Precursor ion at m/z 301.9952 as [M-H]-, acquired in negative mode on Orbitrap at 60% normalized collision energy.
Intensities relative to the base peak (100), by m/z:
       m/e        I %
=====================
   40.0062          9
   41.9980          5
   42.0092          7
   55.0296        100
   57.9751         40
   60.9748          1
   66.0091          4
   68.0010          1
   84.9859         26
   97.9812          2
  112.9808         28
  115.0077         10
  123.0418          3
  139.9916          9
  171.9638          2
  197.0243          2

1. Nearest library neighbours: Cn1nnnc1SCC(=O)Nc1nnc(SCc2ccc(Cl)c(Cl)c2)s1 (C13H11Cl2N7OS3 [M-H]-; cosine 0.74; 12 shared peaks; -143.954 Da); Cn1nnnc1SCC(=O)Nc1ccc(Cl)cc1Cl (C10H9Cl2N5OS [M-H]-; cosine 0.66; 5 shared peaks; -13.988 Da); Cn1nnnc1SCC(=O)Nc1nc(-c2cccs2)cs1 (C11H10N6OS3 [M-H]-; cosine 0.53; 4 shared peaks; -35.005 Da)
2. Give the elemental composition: C7H9N7OS3
3. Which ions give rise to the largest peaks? 115.0077 C2H3N4S-; 112.9808 C3HN2OS-; 84.9859 C2HN2S-; 66.0091 C2N3-; 57.9751 CNS-; 41.9980 CNO-
4. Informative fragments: 41.9980 = cyanate
5. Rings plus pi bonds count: 7
6. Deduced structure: CSc1nnc(NC(=O)CSc2nnnn2C)s1
